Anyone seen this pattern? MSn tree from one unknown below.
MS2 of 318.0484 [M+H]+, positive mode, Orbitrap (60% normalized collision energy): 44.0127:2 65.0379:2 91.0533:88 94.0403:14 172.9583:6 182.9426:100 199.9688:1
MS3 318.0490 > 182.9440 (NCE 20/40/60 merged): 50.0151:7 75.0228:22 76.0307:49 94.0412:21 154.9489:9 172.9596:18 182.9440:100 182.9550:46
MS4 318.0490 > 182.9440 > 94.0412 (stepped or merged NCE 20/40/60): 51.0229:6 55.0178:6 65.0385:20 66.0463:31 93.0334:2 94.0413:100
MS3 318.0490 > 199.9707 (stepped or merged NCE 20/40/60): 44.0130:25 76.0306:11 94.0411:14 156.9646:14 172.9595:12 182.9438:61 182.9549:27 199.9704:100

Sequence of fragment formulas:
C16H17BrNO+ -(C9H13N)-> C7H4BrO+
C16H17BrNO+ -(C9H10)-> C7H7BrNO+
FORMULA: C16H16BrNO
SMILES: O=C(NCCCc1ccccc1)c1ccccc1Br
